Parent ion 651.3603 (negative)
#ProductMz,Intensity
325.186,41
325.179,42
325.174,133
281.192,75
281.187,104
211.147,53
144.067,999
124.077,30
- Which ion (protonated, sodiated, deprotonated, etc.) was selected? [2M-H]-
- Neutral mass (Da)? 326.1842
- Formula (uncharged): C16H26N2O5
- Index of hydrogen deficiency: 5
- Write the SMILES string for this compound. CCCC(=O)N1CCCC(C(=O)N2CCOCC2CC(=O)O)C1
- Instrument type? Bruker timsTOF Pro 2
- Which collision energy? 60 eV
- Collision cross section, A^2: 246.8
